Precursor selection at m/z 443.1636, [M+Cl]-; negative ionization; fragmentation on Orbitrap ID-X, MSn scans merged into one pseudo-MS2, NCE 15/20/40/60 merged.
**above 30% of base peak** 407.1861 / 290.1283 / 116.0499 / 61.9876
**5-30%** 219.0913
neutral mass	408.1950
precursor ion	C26H24ClN4O-
fragments	407.1861 C26H23N4O-; 290.1283 C18H16N3O-; 219.0913 C15H11N2-; 116.0499 C8H6N-
neutral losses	ClH (hydrogen chloride) to 407.1861
formula	C26H24N4O
rdbe	17
groups	amide, benzene ring, indole, imidazole
smiles	O=C(CCn1ccc2ccccc21)NC(Cc1ccccc1)c1nc2ccccc2[nH]1
